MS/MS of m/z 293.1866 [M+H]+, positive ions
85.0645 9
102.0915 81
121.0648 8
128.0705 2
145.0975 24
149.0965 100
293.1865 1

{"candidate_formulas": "C16H24N2O3 (+2.2 ppm), C16H24F4 (-7.2 ppm), C13H28N2O3S (-9.4 ppm); 13 CHNOPSFCl formulas within 10 ppm", "formula": "C16H24N2O3", "fragments": "149.0965 C10H13O+; 145.0975 C6H13N2O2+; 102.0915 C5H12NO+; 85.0645 C5H9O+", "groups": "methoxy; urea; benzene ring", "smiles": "COc1ccccc1C(C)(C)NC(=O)NCC1CCCO1", "name": "1-[2-(2-methoxyphenyl)propan-2-yl]-3-[(oxolan-2-yl)methyl]urea", "instrument": "Bruker timsTOF Pro 2", "collision_energy": "20 eV", "ccs": "165.4"}
